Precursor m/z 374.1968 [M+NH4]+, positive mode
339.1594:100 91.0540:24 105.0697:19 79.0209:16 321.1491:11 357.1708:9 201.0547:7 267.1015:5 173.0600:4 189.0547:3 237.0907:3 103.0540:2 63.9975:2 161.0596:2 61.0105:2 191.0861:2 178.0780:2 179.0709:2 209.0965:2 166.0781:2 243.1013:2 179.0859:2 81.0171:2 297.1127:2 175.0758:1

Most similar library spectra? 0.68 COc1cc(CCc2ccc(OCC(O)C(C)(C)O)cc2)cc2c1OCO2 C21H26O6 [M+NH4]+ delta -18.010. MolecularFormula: C21H24O5. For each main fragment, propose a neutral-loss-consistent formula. 339.1594 C21H23O4+; 105.0697 C8H9+; 91.0540 C7H7+. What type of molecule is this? Stilbenes. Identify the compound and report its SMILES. COc1cc(CCc2ccccc2)c(C(=O)O)c2c1CC(C(C)(C)O)O2. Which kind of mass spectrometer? Orbitrap ID-X. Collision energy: NCE 15/20/60 merged.
